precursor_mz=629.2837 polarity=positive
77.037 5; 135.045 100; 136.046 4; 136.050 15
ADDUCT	[2M+H]+
FORMULA	C16H18N4O3
FRAGMENTS	135.045 C8H7O2+; 77.037 C6H5+
GROUPS	amide; methoxy; benzene ring; pyrimidine
SMILES	c1(OC)ccc(C(=O)NCCNC(=O)c2cncnc2C)cc1
INSTRUMENT	Bruker timsTOF Pro 2
COLLISION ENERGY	60 eV
